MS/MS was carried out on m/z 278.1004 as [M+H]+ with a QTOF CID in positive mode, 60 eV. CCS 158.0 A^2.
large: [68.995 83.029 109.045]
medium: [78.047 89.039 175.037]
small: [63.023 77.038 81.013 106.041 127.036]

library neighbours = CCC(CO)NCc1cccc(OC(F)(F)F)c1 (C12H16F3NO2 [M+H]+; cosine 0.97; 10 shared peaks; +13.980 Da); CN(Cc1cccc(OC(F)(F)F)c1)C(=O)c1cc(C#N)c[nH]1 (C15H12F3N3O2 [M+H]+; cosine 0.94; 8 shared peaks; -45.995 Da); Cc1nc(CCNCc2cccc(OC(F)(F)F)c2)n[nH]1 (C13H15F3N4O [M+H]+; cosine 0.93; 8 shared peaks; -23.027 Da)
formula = C12H14F3NO3
smiles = c1cc(CN(C)C(C)C(=O)O)cc(OC(F)(F)F)c1
name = 2-[methyl({[3-(trifluoromethoxy)phenyl]methyl})amino]propanoic acid
